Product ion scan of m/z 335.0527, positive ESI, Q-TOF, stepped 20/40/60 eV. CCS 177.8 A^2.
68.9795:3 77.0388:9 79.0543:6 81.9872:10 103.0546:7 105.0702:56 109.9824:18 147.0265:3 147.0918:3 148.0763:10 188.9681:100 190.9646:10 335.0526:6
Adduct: [M+H]+
Formula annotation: C15H14N2O3S2
Which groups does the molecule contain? sulfone; benzene ring; thiophene
Structural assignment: Cc1ccccc1Cc1noc(-c2csc(S(C)(=O)=O)c2)n1
